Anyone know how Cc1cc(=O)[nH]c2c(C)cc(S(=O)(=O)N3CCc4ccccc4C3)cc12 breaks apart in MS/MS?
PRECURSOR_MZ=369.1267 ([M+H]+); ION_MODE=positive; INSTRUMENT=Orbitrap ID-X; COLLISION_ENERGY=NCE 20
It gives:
369.1268 100
238.0530 3
190.0860 5
174.0911 2
132.0804 37
41.0149 2
